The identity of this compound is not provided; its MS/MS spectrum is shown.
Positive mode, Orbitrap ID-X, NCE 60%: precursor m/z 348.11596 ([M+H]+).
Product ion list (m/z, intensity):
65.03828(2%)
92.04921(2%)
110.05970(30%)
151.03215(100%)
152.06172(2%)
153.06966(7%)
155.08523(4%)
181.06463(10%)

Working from [M+H]+: M = 348.11596 - 1.0073 = 347.1087 Da.
Candidates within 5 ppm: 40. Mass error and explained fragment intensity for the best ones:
C10H15F2N9OS -0.4 ppm, 100%
C19H19ClFNO2 -0.4 ppm, 100%
C20H17N3OS -1.6 ppm, 100%
C17H18FN3O2S -4.9 ppm, 100%
Tie-break: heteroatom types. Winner C20H17N3OS (-1.6 ppm, RDBE 14); runner-up C10H15F2N9OS needs more element kinds.
The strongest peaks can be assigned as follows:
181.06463 C13H9O+, loss of C7H9N3S
155.08523 C12H11+, loss of C8H7N3OS
153.06966 C12H9+, loss of C8H9N3OS
151.03215 C7H7N2S+, loss of C13H11NO
Likely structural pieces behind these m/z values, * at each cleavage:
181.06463 *C(=O)c1ccc(-c2ccccc2)cc1
155.08523 *c1ccc(-c2ccccc2)cc1
153.06966 *c1ccc(-c2ccccc2)cc1
151.03215 *C(=S)Nc1cc(C)ccn1
Formula C20H17N3OS - structure Cc1ccnc(NC(=S)NC(=O)c2ccc(-c3ccccc3)cc2)c1.
